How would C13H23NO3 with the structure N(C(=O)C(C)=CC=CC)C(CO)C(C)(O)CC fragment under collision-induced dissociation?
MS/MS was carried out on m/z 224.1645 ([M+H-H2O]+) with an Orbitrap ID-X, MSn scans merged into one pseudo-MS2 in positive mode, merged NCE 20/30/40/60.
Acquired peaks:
- medium (5–30 %): 41.039 / 53.039 / 55.054
- strong (> 30 %): 79.054 / 81.070 / 109.064 / 126.091 / 224.165
